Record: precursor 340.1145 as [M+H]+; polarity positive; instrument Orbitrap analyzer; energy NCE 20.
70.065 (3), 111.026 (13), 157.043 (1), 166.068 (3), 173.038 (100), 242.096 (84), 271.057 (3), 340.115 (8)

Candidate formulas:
C14H23ClFNO3S (+0.3 ppm), C15H21N3O2S2 (-0.9 ppm), C15H15F6NO (+4.2 ppm); 36 CHNOPSFCl formulas within 5 ppm
From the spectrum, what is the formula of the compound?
C15H21N3O2S2
Annotate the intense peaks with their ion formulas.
242.096 C10H16N3O2S+, 173.038 C6H9N2O2S+, 166.068 C9H12NS+, 111.026 C6H7S+
Structure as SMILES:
Cc1nn(C)c(C)c1S(=O)(=O)N(CCc1cccs1)C1CC1
